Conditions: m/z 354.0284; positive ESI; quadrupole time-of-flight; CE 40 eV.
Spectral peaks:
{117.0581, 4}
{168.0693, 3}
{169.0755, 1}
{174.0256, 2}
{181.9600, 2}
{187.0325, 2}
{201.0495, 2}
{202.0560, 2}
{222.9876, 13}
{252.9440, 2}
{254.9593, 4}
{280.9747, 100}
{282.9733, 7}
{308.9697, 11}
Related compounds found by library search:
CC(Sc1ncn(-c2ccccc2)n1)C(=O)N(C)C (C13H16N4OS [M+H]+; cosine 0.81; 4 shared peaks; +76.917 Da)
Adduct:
[M+H]+
If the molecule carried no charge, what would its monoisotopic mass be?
353.0197
From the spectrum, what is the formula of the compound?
C14H16BrN3OS
MS2 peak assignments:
308.9697 C12H10BrN2OS+; 280.9747 C11H10BrN2S+; 222.9876 C9H8BrN2+
Canonical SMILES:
CC(Sc1nccn1-c1ccc(Br)cc1)C(=O)N(C)C
Molecule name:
2-{[1-(4-bromophenyl)-1H-imidazol-2-yl]sulfanyl}-N,N-dimethylpropanamide
